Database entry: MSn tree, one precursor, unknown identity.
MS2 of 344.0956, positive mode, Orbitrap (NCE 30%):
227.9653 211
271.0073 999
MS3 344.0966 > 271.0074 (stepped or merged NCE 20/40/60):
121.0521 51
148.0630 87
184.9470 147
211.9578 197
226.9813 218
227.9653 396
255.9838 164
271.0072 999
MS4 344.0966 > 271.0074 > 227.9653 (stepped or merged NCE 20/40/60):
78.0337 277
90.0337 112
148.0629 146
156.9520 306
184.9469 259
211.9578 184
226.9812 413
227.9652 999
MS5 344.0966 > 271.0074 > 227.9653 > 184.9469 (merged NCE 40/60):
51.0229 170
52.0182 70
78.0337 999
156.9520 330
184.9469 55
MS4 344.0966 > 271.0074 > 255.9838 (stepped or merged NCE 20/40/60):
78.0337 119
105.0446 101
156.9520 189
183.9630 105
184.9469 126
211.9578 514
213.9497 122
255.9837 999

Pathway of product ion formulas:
C14H23BrN3O2+ -(C4H11N)-> C10H12BrN2O2+ -(C2H5N)-> C8H7BrNO2+ -(C2H3O)-> C6H4BrNO+
C14H23BrN3O2+ -(C4H11N)-> C10H12BrN2O2+ -(CH3)-> C9H9BrN2O2+
Ion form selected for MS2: [M+H]+. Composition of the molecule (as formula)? C14H22BrN3O2. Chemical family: Benzenoids > Phenol ethers > Aminophenyl ethers. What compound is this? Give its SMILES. CCN(CC)CCNC(=O)c1cc(Br)c(N)cc1OC. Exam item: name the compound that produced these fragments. bromopride.
